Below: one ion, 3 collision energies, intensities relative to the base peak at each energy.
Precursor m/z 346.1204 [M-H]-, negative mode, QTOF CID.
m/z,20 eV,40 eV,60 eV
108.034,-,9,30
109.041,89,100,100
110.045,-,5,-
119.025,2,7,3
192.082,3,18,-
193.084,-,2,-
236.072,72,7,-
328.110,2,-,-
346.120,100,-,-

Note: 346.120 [C20H16N3O3-] is the top peak at low CE, replaced by 109.041 [C5H5N2O-] once the energy is high.
{"fragments": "236.072 C15H10NO2-, 192.082 C14H10N-, 109.041 C5H5N2O-, 108.034 C5H4N2O-", "formula": "C20H17N3O3", "smiles": "O=C(CNC(=O)c1ccc(-c2ccccc2)cc1)Nc1cnccc1O"}
